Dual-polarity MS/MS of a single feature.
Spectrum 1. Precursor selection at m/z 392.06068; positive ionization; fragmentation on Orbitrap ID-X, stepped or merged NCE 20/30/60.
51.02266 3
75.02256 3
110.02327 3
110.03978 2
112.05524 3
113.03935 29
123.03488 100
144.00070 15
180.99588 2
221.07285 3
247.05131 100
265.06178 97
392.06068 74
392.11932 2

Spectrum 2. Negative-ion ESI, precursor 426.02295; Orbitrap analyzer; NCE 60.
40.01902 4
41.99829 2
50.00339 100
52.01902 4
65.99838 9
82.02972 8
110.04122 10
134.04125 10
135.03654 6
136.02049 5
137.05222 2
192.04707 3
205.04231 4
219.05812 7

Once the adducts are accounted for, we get 391.0534 from 392.06068 as [M+H]+, 391.0535 from 426.02295 as [M+Cl]-.
formula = C18H12ClF2N3O3
fragments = from the [M+Cl]- precursor, 136.02049 C7H3FNO-, 110.04122 C6H5FN-
smiles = c1cc(F)ccc1-n1nc(C(=O)Nc2ccc(F)c(Cl)c2)c(OC)cc1=O
